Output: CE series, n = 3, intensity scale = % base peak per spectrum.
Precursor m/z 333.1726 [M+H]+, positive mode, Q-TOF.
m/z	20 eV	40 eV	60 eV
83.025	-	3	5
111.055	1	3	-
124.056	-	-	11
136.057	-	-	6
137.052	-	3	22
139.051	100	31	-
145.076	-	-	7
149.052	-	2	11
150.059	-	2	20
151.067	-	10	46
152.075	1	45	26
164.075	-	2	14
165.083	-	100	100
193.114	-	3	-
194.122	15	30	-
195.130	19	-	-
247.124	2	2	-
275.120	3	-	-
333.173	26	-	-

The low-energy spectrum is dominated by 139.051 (C6H7N2O2+), the high-energy spectrum by 165.083 (C9H10FN2+).
Fragments	195.130 C11H16FN2+, 194.122 C11H15FN2+, 165.083 C9H10FN2+, 164.075 C9H9FN2+, 152.075 C8H9FN2+, 151.067 C8H8FN2+, 150.059 C8H7FN2+, 149.052 C8H6FN2+
Formula	C17H21FN4O2
Smiles	CCCN1CCN(C(=O)CCc2nc(C)no2)c2cc(F)ccc21
Name	1-(7-fluoro-4-propyl-1,2,3,4-tetrahydroquinoxalin-1-yl)-3-(3-methyl-1,2,4-oxadiazol-5-yl)propan-1-one
